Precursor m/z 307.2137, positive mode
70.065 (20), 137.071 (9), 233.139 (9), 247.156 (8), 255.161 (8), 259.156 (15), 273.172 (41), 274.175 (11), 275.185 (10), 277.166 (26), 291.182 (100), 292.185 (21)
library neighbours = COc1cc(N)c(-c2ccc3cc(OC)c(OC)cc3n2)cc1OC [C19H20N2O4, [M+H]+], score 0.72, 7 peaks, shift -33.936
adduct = [M+H]+
neutral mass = 306.2056
formula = C16H26N4O2
fragments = 291.182 C15H23N4O2+, 277.166 C14H21N4O2+, 273.172 C15H21N4O+
groups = alcohol; pyrrolidine; pyrimidine
smiles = CC(C)(C)c1nc(N2CCC(O)C2)cc(N2CCC(O)C2)n1
instrument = Bruker timsTOF Pro 2
collision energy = 60 eV
ccs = 180.3
